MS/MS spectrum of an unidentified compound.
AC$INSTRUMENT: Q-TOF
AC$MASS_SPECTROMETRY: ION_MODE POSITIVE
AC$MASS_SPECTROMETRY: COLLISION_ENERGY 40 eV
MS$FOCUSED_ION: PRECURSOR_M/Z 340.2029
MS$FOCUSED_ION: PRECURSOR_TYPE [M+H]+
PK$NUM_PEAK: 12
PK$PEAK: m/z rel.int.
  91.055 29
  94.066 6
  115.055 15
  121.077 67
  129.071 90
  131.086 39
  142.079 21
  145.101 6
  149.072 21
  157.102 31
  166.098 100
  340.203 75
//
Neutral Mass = 339.1947
Formula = C20H25N3O2
Smiles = c1ccccc1C(CC1CCOC1)NC(=O)C1CCn2cncc2C1
